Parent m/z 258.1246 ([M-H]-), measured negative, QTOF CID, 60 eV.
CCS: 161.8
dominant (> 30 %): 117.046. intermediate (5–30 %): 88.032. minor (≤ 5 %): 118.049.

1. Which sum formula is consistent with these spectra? C14H17N3O2
2. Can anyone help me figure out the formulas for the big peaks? 117.046 C7H5N2-
3. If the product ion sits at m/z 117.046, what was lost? C7H11NO2
4. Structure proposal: CC1COCCCN1C(=O)c1n[nH]c2ccccc12
5. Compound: 3-(3-methyl-1,4-oxazepane-4-carbonyl)-1H-indazole
